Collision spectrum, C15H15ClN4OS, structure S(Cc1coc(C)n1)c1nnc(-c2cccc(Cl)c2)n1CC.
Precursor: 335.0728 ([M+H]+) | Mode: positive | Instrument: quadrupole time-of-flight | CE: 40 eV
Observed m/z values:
68.050 100, 96.045 79, 212.005 16, 240.036 35
